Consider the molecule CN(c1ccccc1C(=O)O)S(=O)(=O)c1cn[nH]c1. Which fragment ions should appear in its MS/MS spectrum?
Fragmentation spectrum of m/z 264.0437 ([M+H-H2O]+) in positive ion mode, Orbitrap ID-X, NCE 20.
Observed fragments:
79.0209	10;
130.9907	19;
132.0441	8;
134.0597	100;
200.0816	10;
204.0763	5;
264.0437	18
